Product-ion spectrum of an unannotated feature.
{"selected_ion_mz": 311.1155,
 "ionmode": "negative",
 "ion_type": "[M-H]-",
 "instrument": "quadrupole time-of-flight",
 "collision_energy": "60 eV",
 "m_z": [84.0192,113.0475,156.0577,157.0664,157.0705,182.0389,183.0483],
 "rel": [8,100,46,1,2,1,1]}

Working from [M-H]-: M = 311.1155 + 1.0073 = 312.1228 Da.
Mass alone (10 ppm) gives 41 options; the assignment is C16H16N4O3, error +1.7 ppm, RDBE 11.
Major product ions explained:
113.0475 C3H5N4O-, loss of C13H10O2
84.0192 C2H2N3O-, loss of C14H13NO2
Substructures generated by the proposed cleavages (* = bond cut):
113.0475 *NCc1n[nH]c(=O)[nH]1
84.0192 *c1n[nH]c(=O)[nH]1
Identified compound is 2-(7-methoxynaphthalen-1-yl)-N-[(5-oxo-4,5-dihydro-1H-1,2,4-triazol-3-yl)methyl]acetamide; C16H16N4O3; COc1ccc2cccc(CC(=O)NCc3n[nH]c(=O)[nH]3)c2c1
